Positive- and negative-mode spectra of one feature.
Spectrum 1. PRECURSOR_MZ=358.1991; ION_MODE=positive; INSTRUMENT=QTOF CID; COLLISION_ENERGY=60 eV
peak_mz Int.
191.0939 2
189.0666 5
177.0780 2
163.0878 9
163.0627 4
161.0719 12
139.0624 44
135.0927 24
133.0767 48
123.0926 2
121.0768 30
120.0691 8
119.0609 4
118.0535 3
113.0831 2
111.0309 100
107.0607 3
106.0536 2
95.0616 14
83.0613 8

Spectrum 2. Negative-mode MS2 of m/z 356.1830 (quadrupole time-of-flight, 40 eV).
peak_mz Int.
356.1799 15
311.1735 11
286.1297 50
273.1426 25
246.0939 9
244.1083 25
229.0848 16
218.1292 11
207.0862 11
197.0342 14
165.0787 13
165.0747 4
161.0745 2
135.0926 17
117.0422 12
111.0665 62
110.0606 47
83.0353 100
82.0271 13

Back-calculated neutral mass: 357.1918 from 358.1991 as [M+H]+, 357.1903 from 356.1830 as [M-H]-.
{"formula": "C17H23N7O2", "fragments": "from the [M-H]- precursor, 286.1297 C14H16N5O2-; 244.1083 C13H14N3O2-; 111.0665 C4H7N4-; 110.0606 C6H8NO-; 83.0353 C2H3N4-", "smiles": "CCn1cnnc1NC(=O)C1CCC(=O)N(C2CC2)C1c1nccn1C"}
